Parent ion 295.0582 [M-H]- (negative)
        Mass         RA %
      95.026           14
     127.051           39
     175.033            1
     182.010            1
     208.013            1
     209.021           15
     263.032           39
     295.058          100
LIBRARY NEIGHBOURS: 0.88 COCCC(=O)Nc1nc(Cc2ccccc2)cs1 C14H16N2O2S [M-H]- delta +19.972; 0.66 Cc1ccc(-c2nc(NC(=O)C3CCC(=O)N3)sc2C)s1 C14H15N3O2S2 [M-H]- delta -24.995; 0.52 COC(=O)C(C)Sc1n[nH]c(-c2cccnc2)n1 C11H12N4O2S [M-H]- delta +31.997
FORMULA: C13H16N2O2S2
GROUPS: amide, methoxy, thiophene, thiazole
SMILES: COCCC(=O)Nc1nc(-c2ccc(C)s2)c(C)s1
INSTRUMENT: Bruker timsTOF Pro 2
COLLISION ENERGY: stepped 20/40/60 eV
CCS: 174.6
